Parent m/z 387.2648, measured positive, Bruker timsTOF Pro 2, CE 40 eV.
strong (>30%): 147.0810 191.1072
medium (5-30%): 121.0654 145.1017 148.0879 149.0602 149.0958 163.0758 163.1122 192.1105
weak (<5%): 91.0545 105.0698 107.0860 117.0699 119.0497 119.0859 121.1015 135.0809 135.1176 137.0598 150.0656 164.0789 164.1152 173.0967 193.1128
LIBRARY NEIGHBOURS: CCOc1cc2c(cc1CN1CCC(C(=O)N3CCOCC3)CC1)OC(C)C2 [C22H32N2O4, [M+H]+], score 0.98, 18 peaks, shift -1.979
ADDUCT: [M+H]+
CANDIDATE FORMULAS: C23H34N2O3 (+1.5 ppm), C22H39ClO3 (-3.2 ppm), C23H34F4 (-5.5 ppm), C28H34O (-8.9 ppm); 31 CHNOPSFCl formulas within 10 ppm
FORMULA: C23H34N2O3
FRAGMENTS: 191.1072 C12H15O2+; 163.1122 C11H15O+; 163.0758 C10H11O2+; 149.0958 C10H13O+; 149.0602 C9H9O2+; 147.0810 C10H11O+; 145.1017 C11H13+; 121.0654 C8H9O+
GROUPS: lactam; tertiary amine; benzene ring; piperidine
SMILES: CCOc1cc2c(cc1CN1CCC(CN3CCCCC3=O)CC1)OC(C)C2
